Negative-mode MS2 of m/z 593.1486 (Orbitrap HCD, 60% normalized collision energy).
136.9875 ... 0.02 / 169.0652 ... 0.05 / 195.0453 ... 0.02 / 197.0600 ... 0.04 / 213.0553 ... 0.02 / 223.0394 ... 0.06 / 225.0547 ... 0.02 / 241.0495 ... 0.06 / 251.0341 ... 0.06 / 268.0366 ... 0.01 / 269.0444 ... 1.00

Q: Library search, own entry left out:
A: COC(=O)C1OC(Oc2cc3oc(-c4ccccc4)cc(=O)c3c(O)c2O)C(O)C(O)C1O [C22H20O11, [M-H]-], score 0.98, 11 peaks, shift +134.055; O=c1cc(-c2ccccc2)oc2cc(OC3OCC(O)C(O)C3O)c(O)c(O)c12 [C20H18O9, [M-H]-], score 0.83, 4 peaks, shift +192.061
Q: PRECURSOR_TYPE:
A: [M-H]-
Q: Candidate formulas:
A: C16H32ClFN10O7S2 (-1.8 ppm), C38H24F2N2OS (-3.1 ppm), C27H30O15 (-4.4 ppm); 447 CHNOPSFCl formulas within 5 ppm
Q: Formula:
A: C27H30O15
Q: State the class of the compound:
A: Phenylpropanoids and polyketides > Flavonoids > Flavonoid glycosides
Q: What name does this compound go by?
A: Oroxin B
Q: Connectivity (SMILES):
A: O=c1cc(-c2ccccc2)oc2cc(OC3OC(COC4OC(CO)C(O)C(O)C4O)C(O)C(O)C3O)c(O)c(O)c12
